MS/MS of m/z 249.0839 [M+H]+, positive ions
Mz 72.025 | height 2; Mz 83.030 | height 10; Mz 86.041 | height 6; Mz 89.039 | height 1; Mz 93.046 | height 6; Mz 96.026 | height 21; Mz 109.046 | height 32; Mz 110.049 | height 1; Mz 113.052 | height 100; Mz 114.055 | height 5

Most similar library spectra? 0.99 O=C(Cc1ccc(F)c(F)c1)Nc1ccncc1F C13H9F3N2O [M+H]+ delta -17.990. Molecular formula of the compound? C13H10F2N2O. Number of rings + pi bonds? 9. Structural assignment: O=C(Cc1cccc(F)c1)Nc1ccncc1F. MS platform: Bruker timsTOF Pro 2. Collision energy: 60 eV. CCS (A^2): 156.0.
